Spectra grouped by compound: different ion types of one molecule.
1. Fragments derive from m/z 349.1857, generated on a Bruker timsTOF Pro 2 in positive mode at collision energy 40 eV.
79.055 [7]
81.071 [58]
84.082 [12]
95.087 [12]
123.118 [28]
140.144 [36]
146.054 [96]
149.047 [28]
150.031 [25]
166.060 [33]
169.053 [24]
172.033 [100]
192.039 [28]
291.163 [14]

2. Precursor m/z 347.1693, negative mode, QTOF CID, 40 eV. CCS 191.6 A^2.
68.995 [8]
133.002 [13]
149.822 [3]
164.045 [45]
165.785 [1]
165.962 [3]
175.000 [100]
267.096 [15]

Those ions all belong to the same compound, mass 348.1784 from 349.1857 as [M+H]+, 348.1766 from 347.1693 as [M-H]-.
FORMULA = C15H23F3N4O2
FRAGMENTS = from the [M-H]- precursor, 164.045 C5H5F3N3-; 133.002 C4F3N2-; 68.995 CF3-
SMILES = FC(F)(F)c1nn(C)cc1NC(=O)N1CCCC1(CO)CC(C)C
